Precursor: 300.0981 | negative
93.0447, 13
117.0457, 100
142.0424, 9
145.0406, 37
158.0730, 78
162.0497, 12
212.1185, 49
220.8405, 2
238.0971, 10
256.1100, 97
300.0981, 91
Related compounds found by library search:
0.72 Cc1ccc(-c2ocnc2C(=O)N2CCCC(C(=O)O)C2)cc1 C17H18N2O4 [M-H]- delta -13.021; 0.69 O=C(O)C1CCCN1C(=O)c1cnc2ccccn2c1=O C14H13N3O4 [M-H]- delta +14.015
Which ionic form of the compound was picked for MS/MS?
[M-H]-
What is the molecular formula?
C15H15N3O4
What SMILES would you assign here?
O=C(O)C1CCCN(C(=O)c2cnc3ccccn3c2=O)C1
Which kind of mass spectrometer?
Bruker timsTOF Pro 2
CE:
20/40/60 eV combined
CCS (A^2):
176.3
